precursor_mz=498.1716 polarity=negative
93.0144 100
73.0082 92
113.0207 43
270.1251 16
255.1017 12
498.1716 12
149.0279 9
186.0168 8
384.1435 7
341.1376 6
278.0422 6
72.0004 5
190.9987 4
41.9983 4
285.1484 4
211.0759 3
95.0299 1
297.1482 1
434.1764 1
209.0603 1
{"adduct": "[M-H]-", "formula": "C27H27F2NO6", "diagnostic_ions": "41.9983 = cyanate", "smiles": "O(CC)Cc1cc(OC)c(-c2ccc(CC(NC(=O)c3c(F)cccc3F)C(=O)O)cc2)c(OC)c1", "name": "Firategrast", "instrument": "Orbitrap ID-X, MSn scans merged into one pseudo-MS2", "collision_energy": "merged NCE 20/30/40/60"}
